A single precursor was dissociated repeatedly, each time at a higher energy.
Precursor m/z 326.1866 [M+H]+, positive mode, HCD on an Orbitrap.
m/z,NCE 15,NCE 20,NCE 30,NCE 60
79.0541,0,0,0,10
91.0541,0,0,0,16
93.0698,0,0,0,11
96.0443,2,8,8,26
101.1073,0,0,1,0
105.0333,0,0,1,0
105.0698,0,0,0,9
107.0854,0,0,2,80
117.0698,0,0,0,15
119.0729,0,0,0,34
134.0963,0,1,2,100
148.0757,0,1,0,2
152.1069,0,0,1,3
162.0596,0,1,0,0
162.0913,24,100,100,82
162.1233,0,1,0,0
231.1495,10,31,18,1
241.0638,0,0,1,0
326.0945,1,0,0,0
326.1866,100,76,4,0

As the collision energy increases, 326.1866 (C19H24N3O2+) gives way to 134.0963 (C9H12N+) as the dominant ion.
FRAGMENTS: 231.1495 C14H19N2O+, 162.0913 C10H12NO+, 134.0963 C9H12N+, 119.0729 C8H9N+, 117.0698 C9H9+, 96.0443 C5H6NO+
FORMULA: C19H23N3O2
SMILES: Cc1nc(C(C)C)ccc1C(=O)N1CCC(Oc2ccccn2)C1
